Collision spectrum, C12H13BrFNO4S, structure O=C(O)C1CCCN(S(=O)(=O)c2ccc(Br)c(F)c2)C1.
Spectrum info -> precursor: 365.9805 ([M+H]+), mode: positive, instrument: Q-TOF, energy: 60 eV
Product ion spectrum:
dominant: 172.941 [C6H3BrF+]
intermediate: 94.019 142.950 146.074 172.981 200.945 236.901 [C6H3BrFO2S+]
CCS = 165.9
